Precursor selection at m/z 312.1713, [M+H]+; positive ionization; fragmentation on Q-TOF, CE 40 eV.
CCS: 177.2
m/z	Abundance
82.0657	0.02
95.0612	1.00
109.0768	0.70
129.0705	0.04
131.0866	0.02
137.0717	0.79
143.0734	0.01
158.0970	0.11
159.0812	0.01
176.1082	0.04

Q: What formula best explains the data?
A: C18H21N3O2
Q: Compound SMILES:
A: Cn1ccc(CCC(=O)N2CCC3(C2)OCc2ccccc23)n1
Q: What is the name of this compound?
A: 3-(1-methyl-1H-pyrazol-3-yl)-1-{3H-spiro[2-benzofuran-1,3'-pyrrolidin]-1'-yl}propan-1-one
